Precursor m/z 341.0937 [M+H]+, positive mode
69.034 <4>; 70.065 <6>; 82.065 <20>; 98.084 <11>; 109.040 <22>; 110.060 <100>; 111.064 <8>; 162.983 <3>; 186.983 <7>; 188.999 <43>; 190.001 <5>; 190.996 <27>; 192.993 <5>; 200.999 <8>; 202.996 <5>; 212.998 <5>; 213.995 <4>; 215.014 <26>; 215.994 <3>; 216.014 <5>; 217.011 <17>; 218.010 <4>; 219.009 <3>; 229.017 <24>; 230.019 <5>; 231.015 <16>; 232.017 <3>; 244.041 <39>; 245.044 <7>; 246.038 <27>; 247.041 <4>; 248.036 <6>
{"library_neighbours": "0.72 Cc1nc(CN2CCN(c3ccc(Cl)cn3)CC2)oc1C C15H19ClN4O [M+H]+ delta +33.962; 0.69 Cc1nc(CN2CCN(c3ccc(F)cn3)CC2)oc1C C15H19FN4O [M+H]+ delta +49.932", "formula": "C15H18Cl2N4O", "name": "1-(3,5-dichloropyridin-2-yl)-4-[(4,5-dimethyl-1,3-oxazol-2-yl)methyl]piperazine", "smiles": "Cc1nc(CN2CCN(c3ncc(Cl)cc3Cl)CC2)oc1C", "instrument": "Bruker timsTOF Pro 2", "collision_energy": "40 eV", "ccs": "181.3"}
